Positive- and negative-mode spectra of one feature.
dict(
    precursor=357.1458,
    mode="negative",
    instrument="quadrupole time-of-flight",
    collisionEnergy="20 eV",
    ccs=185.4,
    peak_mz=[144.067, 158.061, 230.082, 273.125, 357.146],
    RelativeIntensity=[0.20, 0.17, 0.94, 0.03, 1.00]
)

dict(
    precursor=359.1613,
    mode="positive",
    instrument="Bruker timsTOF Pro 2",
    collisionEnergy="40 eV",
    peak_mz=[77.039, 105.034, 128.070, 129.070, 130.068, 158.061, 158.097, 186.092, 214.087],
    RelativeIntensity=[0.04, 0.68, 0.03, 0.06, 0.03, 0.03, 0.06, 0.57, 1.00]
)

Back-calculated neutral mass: 358.1531 from 357.1458 as [M-H]-, 358.1540 from 359.1613 as [M+H]+.
formula: C19H22N2O5
fragments: from the [M+H]+ precursor, 214.087 C13H12NO2+, 186.092 C12H12NO+, 158.097 C11H12N+, 128.070 C6H10NO2+, 77.039 C6H5+
smiles: c1(CCCC(=O)N2CCOC(CC(=O)O)C2)ncc(-c2ccccc2)o1
name: 2-{4-[4-(5-phenyl-1,3-oxazol-2-yl)butanoyl]morpholin-2-yl}acetic acid
